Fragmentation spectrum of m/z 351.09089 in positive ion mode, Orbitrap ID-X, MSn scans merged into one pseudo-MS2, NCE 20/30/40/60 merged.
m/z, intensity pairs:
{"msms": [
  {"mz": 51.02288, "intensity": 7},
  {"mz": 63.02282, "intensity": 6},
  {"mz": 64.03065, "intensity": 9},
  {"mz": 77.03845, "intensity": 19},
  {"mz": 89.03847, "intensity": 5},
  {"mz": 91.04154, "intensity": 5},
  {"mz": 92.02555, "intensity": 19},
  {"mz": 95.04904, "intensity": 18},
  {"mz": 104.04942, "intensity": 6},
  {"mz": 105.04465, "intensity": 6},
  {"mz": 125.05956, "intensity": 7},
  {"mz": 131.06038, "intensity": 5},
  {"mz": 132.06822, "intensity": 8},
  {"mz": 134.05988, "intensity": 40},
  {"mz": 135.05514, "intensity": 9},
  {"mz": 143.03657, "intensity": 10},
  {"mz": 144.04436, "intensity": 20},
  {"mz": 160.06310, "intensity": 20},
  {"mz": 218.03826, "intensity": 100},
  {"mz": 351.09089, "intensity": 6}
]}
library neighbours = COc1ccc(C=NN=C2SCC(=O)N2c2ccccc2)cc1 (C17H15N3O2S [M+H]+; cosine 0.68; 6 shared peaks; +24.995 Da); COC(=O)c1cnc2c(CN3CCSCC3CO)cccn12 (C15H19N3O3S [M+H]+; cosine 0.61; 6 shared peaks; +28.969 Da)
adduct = [M+H]+
formula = C18H14N4O2S
precursor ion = C18H15N4O2S+
diagnostic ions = 77.03845 = phenyl
name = 4-[3-(1-benzofuran-2-yl)-5,6-dihydro[1,2,4]triazolo[3,4-b][1,3,4]thiadiazol-6-yl]phenyl methyl ether
smiles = COc1ccc(C2Nn3c(nnc3-c3cc4ccccc4o3)S2)cc1
